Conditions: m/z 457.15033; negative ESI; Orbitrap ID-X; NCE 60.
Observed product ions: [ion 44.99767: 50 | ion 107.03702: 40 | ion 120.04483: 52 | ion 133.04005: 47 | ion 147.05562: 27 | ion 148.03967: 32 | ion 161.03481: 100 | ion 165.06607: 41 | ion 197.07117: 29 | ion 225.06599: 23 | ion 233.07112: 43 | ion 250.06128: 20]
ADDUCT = [M+HCOO]-
FORMULA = C24H20N4O3
SMILES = c1(CCNC(=O)CN2C(=O)c3cccnc3Oc3ccccc32)c[nH]c2ccccc12
